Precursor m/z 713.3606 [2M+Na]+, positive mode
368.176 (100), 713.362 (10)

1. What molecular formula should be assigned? C19H24FN3O2
2. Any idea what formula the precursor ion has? C38H48F2N6NaO4+
3. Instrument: Bruker timsTOF Pro 2
4. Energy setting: 20 eV
5. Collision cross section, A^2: 258.3
